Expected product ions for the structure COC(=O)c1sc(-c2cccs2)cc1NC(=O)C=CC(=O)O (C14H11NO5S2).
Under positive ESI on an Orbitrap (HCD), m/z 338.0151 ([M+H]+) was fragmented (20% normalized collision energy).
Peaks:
[(99.0074 m/z, 10.5)[C4H3O3+] (207.9883 m/z, 100.0)[C9H6NOS2+] (240.0147 m/z, 14.1)[C10H10NO2S2+] (259.9581 m/z, 6.9) (287.9783 m/z, 48.6)[C13H6NO3S2+] (305.9888 m/z, 17.6)[C13H8NO4S2+]]
